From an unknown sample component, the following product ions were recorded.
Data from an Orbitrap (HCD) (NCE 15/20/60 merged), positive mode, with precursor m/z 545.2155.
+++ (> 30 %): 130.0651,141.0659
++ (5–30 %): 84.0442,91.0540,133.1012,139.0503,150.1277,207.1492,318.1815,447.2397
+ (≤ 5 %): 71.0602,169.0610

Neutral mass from [M+H]+: 545.2155 - 1.0073 = 544.2082 Da.
Formula: C26H33N4O7P, -0.8 ppm, RDBE 13 (one of 253 candidates at 5 ppm).
Assigned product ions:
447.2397 C26H31N4O3+, loss of phosphoric acid (H3O4P)
318.1815 C17H24N3O3+, loss of C9H10NO4P
141.0659 C6H9N2O2+, loss of C20H25N2O5P
130.0651 C9H8N+, loss of C17H26N3O7P; indolylmethyl (quinolinium)
91.0540 C7H7+, loss of C19H27N4O7P; benzyl/tropylium
Structure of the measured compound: BRCA1-IN-2, C26H33N4O7P, O=C(CNC(=O)C(COP(=O)(O)O)NC(=O)CCc1c[nH]c2ccccc12)NCCCCc1ccccc1.
